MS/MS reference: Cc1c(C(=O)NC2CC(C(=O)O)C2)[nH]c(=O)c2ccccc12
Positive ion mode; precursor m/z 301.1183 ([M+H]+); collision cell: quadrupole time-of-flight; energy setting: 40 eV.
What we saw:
faint [0-5%]: 186.055
moderate [5-30%]: 130.065, 131.049, 130.029, 103.054
intense [30-100%]: 158.060
CCS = 174.5
